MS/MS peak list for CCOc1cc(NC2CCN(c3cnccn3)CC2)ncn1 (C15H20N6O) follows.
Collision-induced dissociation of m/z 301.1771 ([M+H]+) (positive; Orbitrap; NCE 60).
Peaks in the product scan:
162.1027 <8>; 134.0712 <25>; 124.0504 <2>; 112.0504 <3>; 108.0554 <100>; 107.0602 <5>; 97.0395 <16>; 81.0445 <7>; 67.0540 <3>; 55.0541 <13>; 45.0446 <2>
